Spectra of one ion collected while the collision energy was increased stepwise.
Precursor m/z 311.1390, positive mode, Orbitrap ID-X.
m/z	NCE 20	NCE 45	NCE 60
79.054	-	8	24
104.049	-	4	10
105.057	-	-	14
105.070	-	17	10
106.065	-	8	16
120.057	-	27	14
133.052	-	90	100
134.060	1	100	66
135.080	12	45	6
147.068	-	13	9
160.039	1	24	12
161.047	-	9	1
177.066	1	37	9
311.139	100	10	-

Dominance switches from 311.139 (C18H19N2O3+) to 133.052 (C8H7NO+) across the collision energy range.
1. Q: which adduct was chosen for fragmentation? [M+H]+
2. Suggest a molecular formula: C18H18N2O3
3. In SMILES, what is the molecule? COc1ccc(CCNC(=O)c2cc3nc(C)ccc3o2)cc1
